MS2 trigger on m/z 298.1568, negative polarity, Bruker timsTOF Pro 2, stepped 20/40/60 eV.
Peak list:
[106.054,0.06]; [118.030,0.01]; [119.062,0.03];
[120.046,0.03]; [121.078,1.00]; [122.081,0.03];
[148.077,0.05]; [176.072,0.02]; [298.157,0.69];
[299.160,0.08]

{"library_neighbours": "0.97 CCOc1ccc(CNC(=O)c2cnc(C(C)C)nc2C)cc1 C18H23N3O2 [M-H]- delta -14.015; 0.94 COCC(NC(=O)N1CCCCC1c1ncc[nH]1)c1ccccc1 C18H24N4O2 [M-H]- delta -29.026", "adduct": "[M-H]-", "formula": "C17H21N3O2", "smiles": "CCOc1ccc(CNC(=O)c2cnc(CC)nc2C)cc1"}
